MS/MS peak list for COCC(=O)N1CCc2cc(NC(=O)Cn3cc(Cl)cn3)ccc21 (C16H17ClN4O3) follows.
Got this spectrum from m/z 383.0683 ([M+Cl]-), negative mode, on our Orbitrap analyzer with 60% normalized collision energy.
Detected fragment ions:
```
100.9914 : 1.00 <C3H2ClN2->
159.0569 : 0.57 <C9H7N2O->
231.0782 : 0.26
140.9864 : 0.23 <C5H2ClN2O->
205.0980 : 0.15 <C11H13N2O2->
157.0410 : 0.13 <C9H5N2O->
120.0653 : 0.10
41.9985 : 0.10 <CNO->
131.0619 : 0.10 <C8H7N2->
```
